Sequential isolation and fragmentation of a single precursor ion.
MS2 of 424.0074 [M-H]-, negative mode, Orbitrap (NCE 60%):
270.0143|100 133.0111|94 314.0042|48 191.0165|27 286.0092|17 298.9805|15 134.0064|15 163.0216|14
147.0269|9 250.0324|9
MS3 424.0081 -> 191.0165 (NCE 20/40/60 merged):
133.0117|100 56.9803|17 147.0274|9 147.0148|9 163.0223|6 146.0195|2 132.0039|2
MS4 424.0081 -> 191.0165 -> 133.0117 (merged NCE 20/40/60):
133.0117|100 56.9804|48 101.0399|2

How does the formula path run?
C18H15ClNO5S2- -(C8H8ClNO3S)-> C10H7O2S- -(C2H2O2)-> C8H5S-
FORMULA: C18H16ClNO5S2
SMILES: COC(=O)c1sc2ccccc2c1S(=O)(=O)Nc1cc(C)c(Cl)cc1OC
